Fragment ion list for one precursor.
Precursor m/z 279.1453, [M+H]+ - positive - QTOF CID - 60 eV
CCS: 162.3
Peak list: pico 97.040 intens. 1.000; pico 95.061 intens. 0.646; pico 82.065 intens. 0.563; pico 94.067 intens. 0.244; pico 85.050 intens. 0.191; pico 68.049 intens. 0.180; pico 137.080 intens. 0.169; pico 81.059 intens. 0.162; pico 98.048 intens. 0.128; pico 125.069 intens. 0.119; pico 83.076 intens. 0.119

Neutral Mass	278.1379
Precursor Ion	C13H19N4O3+
Fragments	125.069 C6H9N2O+; 98.048 C4H6N2O+; 97.040 C4H5N2O+; 95.061 C5H7N2+; 94.067 C6H8N+; 82.065 C5H8N+; 81.059 C5H7N+; 68.049 C4H6N+
Formula	C13H18N4O3
Rdbe	7
Groups	amide; nitrile
Smiles	CCC(C)(C#N)C(=O)N1CC(OCc2nc(C)no2)C1
Name	2-methyl-2-{3-[(3-methyl-1,2,4-oxadiazol-5-yl)methoxy]azetidine-1-carbonyl}butanenitrile
